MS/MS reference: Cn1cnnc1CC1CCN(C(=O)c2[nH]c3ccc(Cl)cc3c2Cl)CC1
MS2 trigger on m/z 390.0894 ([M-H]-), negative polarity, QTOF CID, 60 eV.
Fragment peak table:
strong (>30%): 106.066 [C7H8N-] 107.050 [C7H7O-] 182.964 [C8H3Cl2N-] 183.973 [C8H4Cl2N-]
medium (5-30%): 116.049 [C8H6N-] 147.996 [C8H3ClN-] 175.007 [C9H4ClN2-] 196.980 197.988 293.024 334.052
weak (<5%): 75.010 181.014 202.997 229.010 238.978 [C10H5Cl2N2O-]
